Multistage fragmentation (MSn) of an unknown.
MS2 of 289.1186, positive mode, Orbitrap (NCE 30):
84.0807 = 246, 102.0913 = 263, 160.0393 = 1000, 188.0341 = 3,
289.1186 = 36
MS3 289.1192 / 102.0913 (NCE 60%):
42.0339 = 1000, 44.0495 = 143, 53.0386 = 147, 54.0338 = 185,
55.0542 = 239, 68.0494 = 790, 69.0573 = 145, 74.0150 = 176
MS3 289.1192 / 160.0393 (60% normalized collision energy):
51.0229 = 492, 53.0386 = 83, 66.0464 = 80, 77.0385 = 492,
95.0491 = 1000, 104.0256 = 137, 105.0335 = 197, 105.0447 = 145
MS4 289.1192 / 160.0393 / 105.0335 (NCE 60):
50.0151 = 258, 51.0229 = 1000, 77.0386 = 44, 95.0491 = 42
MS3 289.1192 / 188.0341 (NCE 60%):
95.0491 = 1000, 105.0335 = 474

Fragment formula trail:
C15H17N2O4+, minus C10H5NO3 gives C5H12NO+
C15H17N2O4+, minus C6H11NO2 gives C9H6NO2+, minus C2HNO gives C7H5O+
C15H17N2O4+, minus C5H11NO gives C10H6NO3+
- In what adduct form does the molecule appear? [M+H]+
- Formula: C15H16N2O4
- Putative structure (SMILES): N1(CC(=O)N2CC(O)(CC)C2)C(=O)c2ccccc2C1=O
